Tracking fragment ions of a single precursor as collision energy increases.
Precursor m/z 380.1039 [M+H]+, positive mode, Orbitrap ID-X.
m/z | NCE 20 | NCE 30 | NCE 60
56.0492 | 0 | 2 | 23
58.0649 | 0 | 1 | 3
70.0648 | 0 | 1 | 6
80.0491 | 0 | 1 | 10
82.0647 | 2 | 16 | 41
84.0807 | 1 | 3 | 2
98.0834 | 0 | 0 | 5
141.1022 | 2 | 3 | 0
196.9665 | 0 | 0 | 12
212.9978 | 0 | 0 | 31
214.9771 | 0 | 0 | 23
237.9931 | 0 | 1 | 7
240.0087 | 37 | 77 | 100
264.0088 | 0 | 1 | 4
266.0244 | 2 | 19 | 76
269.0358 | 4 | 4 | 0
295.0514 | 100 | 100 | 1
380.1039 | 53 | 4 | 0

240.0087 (C10H8Cl2N3+) becomes the base peak at high energy, while 295.0514 (C13H13Cl2N4+) holds that role at low energy.
FRAGMENTS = 295.0514 C13H13Cl2N4+; 266.0244 C12H10Cl2N3+; 240.0087 C10H8Cl2N3+; 196.9665 C8H3Cl2N2+; 82.0647 C5H8N+; 56.0492 C3H6N+
FORMULA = C17H19Cl2N5O
SMILES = c1(N2CCN(CC(=O)NC3CC3)CC2)cnc2cc(Cl)c(Cl)cc2n1
